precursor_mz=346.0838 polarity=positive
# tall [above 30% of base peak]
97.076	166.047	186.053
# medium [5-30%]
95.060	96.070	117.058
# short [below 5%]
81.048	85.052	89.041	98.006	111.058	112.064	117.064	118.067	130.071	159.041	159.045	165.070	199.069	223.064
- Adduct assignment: [M+H]+
- Monoisotopic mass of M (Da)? 345.0759
- State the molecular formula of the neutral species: C14H14F3N3O2S
- Fragment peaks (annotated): 186.053 C9H7F3N+; 166.047 C9H6F2N+; 159.041 C8H6F3+; 117.058 C8H7N+; 97.076 C5H9N2+; 96.070 C5H8N2+; 95.060 C5H7N2+
- Proposed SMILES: O=S(=O)(c1c(C)cnn1C)N1CCc2c1cccc2C(F)(F)F
- Chemical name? 1-[(1,4-dimethyl-1H-pyrazol-5-yl)sulfonyl]-4-(trifluoromethyl)-2,3-dihydro-1H-indole
- Instrument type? Bruker timsTOF Pro 2
- CE: 60 eV
- CCS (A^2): 168.2
